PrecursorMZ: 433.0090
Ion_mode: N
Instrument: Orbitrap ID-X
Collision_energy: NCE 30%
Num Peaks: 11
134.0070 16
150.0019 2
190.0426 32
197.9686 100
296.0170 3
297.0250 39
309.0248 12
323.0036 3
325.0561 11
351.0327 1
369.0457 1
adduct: [M-H]-
formula: C19H15ClN2O4S2
name: Lanifibranor
smiles: O=C(O)CCCc1cc2cc(Cl)ccc2n1S(=O)(=O)c1ccc2ncsc2c1
